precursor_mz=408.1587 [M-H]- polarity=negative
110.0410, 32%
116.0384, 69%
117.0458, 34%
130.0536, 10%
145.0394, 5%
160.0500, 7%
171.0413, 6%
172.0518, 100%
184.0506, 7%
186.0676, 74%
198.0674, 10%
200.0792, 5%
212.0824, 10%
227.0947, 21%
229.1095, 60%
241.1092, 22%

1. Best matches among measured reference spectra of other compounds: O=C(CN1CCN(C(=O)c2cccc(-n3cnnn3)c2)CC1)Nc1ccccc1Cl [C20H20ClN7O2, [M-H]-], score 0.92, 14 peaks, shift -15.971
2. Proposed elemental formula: C20H20FN7O2
3. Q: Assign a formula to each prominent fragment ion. 229.1095 C12H13N4O-; 186.0676 C10H8N3O-; 145.0394 C8H5N2O-; 117.0458 C7H5N2-; 110.0410 C6H5FN-
4. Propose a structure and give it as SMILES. O=C(CN1CCN(C(=O)c2cccc(-n3cnnn3)c2)CC1)Nc1cccc(F)c1
5. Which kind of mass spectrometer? Bruker timsTOF Pro 2
6. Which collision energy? 60 eV
7. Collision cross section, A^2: 194.2
